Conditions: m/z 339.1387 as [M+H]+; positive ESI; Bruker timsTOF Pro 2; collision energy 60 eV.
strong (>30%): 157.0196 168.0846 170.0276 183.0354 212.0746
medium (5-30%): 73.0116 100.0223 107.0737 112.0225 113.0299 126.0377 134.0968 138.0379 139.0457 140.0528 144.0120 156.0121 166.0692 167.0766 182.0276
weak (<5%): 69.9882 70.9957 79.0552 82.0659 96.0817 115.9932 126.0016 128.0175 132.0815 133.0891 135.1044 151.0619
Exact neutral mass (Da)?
338.1300
Parent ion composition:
C16H23N2O4S+
Which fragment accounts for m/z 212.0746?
C10H14NO2S+
What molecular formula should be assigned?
C16H22N2O4S
What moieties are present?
ester, methoxy, carbamate, pyrrolidine, thiazole
Candidate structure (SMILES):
COC(=O)N1CCC(OC(=O)c2sc(C3CCCC3)nc2C)C1
Compound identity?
1-(methoxycarbonyl)pyrrolidin-3-yl 2-cyclopentyl-4-methyl-1,3-thiazole-5-carboxylate
